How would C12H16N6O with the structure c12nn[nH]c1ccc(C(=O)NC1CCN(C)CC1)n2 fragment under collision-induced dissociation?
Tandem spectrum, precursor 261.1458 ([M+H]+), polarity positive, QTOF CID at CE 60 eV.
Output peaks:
+++ (above 30% of base peak): [119.025 / 91.030 / 98.097]
++ (5-30%): [96.081 / 82.066 / 70.065 / 83.074 / 81.058 / 118.041]
+ (below 5%): [79.055 / 141.104 / 64.019]
CCS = 163.3
